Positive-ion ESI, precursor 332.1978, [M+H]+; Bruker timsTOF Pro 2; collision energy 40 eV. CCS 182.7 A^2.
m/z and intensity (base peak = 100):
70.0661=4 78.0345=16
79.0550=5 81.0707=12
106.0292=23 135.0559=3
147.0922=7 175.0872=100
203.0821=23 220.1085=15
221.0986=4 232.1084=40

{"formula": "C18H25N3O3", "smiles": "COC1(C)CCN(C(=O)c2cccc(C(=O)N3CCCC3)n2)CC1"}
